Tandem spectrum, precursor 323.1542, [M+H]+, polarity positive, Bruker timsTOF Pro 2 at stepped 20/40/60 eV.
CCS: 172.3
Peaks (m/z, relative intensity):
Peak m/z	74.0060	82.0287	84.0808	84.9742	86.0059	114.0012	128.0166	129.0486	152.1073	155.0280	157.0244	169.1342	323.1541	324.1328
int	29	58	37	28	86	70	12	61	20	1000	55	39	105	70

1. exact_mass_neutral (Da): 322.1463
2. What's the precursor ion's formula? C15H23N4O2S+
3. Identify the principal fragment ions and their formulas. 155.0280 C6H7N2OS+; 129.0486 C5H9N2S+; 82.0287 C4H4NO+
4. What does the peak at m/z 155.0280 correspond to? C6H7N2OS+
5. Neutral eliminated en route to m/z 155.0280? C9H16N2O
6. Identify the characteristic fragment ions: 84.0808 = tetrahydropyridinium (piperidine type)
7. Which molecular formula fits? C15H22N4O2S
8. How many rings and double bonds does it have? 7
9. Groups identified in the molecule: amide; aniline nitrogen; piperidine
10. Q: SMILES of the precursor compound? CNc1snc(C)c1C(=O)NC1CCN(C(=O)C2CC2)CC1
